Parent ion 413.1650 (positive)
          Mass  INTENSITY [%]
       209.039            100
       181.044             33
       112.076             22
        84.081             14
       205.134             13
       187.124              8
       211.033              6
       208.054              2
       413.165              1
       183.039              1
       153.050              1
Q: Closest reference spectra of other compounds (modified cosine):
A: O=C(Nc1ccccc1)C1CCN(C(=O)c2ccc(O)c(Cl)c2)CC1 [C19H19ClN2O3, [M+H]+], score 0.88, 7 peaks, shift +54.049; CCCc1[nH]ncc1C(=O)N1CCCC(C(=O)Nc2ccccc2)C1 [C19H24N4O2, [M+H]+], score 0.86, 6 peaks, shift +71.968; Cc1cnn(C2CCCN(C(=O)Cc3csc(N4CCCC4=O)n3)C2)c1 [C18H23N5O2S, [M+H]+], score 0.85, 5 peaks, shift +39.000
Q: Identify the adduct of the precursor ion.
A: [M+H]+
Q: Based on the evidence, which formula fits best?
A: C21H24N4O3S
Q: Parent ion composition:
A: C21H25N4O3S+
Q: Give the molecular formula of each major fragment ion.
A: 181.044 C8H9N2OS+; 112.076 C6H10NO+; 84.081 C5H10N+
Q: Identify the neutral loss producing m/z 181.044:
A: C13H16N2O2
Q: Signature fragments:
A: 84.081 = tetrahydropyridinium (piperidine type)
Q: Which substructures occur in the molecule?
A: amide, lactam, benzene ring, piperidine, thiazole
Q: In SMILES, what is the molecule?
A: O=C(Nc1ccccc1)C1CCCN(C(=O)Cc2csc(N3CCCC3=O)n2)C1
Q: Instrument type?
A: Bruker timsTOF Pro 2
Q: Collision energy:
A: 40 eV
Q: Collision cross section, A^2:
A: 192.2
